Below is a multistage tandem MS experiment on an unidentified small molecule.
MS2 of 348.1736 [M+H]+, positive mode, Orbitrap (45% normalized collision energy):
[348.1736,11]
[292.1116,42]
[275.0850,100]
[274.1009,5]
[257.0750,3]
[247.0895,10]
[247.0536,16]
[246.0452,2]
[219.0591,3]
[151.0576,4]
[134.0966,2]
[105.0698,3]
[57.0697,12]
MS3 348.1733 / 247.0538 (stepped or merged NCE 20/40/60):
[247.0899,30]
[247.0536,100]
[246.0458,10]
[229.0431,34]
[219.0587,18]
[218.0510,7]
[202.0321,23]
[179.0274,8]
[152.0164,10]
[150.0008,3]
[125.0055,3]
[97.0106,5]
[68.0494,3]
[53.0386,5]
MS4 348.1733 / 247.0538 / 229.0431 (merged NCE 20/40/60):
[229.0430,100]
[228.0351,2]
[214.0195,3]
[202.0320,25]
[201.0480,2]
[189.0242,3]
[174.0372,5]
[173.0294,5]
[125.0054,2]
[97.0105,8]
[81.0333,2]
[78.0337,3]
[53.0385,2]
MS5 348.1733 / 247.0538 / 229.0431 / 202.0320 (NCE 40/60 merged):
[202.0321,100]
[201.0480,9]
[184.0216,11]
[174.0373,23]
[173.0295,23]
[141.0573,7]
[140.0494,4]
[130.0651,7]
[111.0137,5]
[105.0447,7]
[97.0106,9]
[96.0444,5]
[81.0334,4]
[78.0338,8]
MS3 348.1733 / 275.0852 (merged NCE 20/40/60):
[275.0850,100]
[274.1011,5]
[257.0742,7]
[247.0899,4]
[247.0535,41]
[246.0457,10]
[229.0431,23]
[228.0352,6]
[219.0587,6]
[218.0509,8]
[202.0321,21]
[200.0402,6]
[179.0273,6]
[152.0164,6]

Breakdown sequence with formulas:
C18H26N3O2S+, minus C6H15N gives C12H11N2O2S+, minus H2O gives C12H9N2OS+, minus CHN gives C11H8NOS+
C18H26N3O2S+, minus C4H11N gives C14H15N2O2S+
1. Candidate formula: C18H25N3O2S
2. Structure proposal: CCOc1ccc2nc(N3CCC(C(=O)NC(C)(C)C)C3)sc2c1
